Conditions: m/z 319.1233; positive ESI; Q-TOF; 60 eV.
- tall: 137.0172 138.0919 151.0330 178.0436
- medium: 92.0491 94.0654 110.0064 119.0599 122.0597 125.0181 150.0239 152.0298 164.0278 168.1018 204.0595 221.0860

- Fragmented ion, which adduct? [M+H]+
- Exact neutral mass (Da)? 318.1150
- Chemical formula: C15H18N4O2S
- Assign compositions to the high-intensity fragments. 221.0860 C10H13N4S+, 178.0436 C8H8N3S+, 164.0278 C7H6N3S+, 138.0919 C8H12NO+, 137.0172 C6H5N2S+
- SMILES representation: c1ccnc2sc(N3CCN(C(=O)C4CCOC4)CC3)nc12
